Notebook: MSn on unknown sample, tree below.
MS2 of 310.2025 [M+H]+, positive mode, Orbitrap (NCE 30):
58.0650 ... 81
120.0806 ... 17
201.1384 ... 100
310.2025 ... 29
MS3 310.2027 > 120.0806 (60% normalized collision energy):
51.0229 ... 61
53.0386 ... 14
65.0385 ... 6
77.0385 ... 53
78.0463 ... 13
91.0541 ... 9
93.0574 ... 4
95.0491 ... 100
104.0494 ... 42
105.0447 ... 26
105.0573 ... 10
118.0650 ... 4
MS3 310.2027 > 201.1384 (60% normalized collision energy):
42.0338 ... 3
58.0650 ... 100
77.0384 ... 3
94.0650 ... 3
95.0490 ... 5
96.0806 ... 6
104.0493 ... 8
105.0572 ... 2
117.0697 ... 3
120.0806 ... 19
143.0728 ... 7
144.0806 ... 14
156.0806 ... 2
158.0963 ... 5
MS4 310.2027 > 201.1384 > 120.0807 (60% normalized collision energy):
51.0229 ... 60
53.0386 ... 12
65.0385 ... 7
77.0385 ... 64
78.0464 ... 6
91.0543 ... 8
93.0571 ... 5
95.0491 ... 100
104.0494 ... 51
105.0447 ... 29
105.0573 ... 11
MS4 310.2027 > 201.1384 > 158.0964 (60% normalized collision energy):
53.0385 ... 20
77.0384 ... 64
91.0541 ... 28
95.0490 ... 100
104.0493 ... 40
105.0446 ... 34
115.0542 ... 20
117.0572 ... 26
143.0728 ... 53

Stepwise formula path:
C18H24N5+ -(C10H14N4)-> C8H10N+
C18H24N5+ -(C5H7N3)-> C13H17N2+ -(C5H7N)-> C8H10N+
C18H24N5+ -(C5H7N3)-> C13H17N2+ -(C2H5N)-> C11H12N+
Anyone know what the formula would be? C18H23N5. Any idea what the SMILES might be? c1ccc(N2CC3CN(Cc4nnc5n4CCC5)CC3C2)cc1.
